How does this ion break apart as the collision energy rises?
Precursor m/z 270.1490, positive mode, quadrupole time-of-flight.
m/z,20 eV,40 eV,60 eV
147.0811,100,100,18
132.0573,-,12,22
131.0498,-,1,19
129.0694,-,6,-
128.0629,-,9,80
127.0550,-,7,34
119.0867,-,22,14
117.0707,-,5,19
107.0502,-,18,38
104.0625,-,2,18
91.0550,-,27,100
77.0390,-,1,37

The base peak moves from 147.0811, C10H11O+, at the lowest energy to 91.0550, C7H7+, at the highest.
Adduct: [M+H]+
Fragments: 147.0811 C10H11O+, 132.0573 C9H8O+, 131.0498 C9H7O+, 128.0629 C10H8+, 127.0550 C10H7+, 119.0867 C9H11+, 117.0707 C9H9+, 107.0502 C7H7O+
Formula: C17H19NO2
Smiles: OCc1cccc(NCCc2ccc3c(c2)CCO3)c1
